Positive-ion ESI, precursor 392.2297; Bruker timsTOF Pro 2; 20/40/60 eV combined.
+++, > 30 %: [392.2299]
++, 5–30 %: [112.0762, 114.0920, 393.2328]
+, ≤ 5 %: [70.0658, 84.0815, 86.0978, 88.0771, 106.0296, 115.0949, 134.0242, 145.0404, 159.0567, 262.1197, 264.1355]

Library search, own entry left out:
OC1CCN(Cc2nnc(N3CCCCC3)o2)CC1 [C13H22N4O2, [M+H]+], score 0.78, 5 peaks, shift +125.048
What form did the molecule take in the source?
[M+H]+
Empirical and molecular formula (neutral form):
C19H29N5O4
Ion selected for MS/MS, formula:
C19H30N5O4+
Determine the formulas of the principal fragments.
134.0242 C7H4NO2+, 114.0920 C6H12NO+, 112.0762 C6H10NO+
Functional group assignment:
amide, tertiary amine, pyridine, morpholine
Compound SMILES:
CN1CCOC(CNC(=O)c2cncc(C(=O)NCC3CN(C)CCO3)c2)C1
